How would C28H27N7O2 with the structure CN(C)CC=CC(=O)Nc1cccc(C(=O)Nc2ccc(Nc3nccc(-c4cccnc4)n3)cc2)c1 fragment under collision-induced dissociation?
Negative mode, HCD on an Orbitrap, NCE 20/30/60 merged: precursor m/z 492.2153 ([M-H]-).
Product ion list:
381.146 999 C22H17N6O-
492.214 657 C28H26N7O2-
288.088 359 C16H10N5O-
261.102 85 C17H13N2O-
